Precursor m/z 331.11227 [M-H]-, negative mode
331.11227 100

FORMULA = C17H20N2O3S
SMILES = O(CC)C(=O)c1sc(NC(=O)CCCC)nc1-c1ccccc1
INSTRUMENT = Orbitrap ID-X
COLLISION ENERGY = NCE 20
